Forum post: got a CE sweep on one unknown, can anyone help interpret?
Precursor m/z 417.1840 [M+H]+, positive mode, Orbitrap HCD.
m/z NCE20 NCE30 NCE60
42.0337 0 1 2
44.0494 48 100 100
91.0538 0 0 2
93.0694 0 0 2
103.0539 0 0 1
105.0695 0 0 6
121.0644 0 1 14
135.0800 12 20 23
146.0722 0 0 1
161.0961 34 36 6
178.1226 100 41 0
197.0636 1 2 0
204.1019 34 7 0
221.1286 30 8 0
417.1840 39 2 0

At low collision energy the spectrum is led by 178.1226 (C11H16NO+); at high energy, 44.0494 (C2H6N+) takes over.
Assigned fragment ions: 221.1286 C12H17N2O2+, 204.1019 C12H14NO2+, 178.1226 C11H16NO+, 161.0961 C11H13O+, 135.0800 C9H11O+, 121.0644 C8H9O+, 44.0494 C2H6N+
What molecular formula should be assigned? C22H28N2O4S
Enter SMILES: c1c(OC)ccc2c1CCCN(C(=O)NC(C)c1ccc(S(=O)(=O)CC)cc1)C2
